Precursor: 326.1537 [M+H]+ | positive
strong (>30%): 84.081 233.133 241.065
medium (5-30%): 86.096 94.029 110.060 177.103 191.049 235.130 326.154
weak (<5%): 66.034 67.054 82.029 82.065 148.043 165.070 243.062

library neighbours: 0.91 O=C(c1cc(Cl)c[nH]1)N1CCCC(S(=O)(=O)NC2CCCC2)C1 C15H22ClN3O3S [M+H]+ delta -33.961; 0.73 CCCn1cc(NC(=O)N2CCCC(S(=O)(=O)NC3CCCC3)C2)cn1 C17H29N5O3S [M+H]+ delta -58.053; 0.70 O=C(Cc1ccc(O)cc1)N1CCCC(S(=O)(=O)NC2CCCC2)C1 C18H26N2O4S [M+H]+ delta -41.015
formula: C15H23N3O3S
precursor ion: C15H24N3O3S+
fragments: 241.065 C10H13N2O3S+, 233.133 C10H21N2O2S+, 84.081 C5H10N+
rdbe: 6
groups: amide, sulfonamide, piperidine
smiles: O=C(c1ccc[nH]1)N1CCCC(S(=O)(=O)NC2CCCC2)C1
name: N-cyclopentyl-1-(1H-pyrrole-2-carbonyl)piperidine-3-sulfonamide
instrument: Bruker timsTOF Pro 2
collision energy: 20/40/60 eV combined
ccs: 173.8
